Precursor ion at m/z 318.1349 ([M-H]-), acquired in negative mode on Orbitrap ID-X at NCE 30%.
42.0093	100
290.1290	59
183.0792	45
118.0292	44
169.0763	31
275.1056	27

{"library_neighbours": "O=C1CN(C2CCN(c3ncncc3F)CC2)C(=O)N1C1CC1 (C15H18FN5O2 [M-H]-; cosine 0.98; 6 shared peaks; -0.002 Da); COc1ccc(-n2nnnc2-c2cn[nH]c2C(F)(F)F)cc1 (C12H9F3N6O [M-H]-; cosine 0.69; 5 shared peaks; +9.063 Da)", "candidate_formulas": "C12H24F3NO3S (-2.3 ppm), C18H17N5O (-3.6 ppm), C18H22FNOS (+4.9 ppm); 18 CHNOPSFCl formulas within 5 ppm", "formula": "C18H17N5O", "rdbe": "13", "smiles": "COc1ccc(-n2nnnc2-c2c[nH]c3c(C)c(C)ccc23)cc1"}
